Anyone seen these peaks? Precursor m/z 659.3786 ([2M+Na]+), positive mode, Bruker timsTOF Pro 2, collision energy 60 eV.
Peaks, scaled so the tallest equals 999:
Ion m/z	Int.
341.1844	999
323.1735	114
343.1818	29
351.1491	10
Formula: C18H26N2O3
Precursor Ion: C36H52N4NaO6+
